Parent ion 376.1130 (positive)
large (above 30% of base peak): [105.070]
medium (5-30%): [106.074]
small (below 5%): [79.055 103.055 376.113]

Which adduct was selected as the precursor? [M+H]+
Formula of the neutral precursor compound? C18H18FN3O3S
functional_groups: methoxy; sulfonamide; benzene ring; pyrazole; aryl fluoride
What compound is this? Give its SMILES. COc1cc(S(=O)(=O)Nc2ccnn2Cc2ccc(C)cc2)ccc1F
Structure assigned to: 4-fluoro-3-methoxy-N-{1-[(4-methylphenyl)methyl]-1H-pyrazol-5-yl}benzene-1-sulfonamide
Which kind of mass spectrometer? Bruker timsTOF Pro 2
Which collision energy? 20 eV
Collision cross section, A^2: 186.9
